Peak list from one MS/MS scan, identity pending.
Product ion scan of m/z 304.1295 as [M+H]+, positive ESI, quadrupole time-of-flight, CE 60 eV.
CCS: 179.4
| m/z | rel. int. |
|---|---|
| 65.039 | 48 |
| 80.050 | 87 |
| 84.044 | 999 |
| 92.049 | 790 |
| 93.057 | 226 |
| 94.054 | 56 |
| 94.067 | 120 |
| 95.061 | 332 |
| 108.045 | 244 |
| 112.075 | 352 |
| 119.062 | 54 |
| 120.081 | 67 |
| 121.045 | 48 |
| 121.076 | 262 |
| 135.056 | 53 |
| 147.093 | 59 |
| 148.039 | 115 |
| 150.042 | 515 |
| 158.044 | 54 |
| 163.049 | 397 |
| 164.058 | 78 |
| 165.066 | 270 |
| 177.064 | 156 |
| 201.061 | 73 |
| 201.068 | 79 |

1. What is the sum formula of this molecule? C15H17N3O4
2. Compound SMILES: CCN1CC(C(=O)Nc2ccc3c(c2)oc(=O)n3C)CC1=O
